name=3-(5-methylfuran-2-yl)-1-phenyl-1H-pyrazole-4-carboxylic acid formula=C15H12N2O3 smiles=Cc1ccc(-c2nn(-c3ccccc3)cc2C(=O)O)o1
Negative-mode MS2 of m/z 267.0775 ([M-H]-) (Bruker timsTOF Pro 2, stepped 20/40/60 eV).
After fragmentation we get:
# big peaks, above 30% of base peak
223.088
# mid-size peaks, 5-30%
181.077	143.061	92.051
# small peaks, below 5%
222.079	106.030
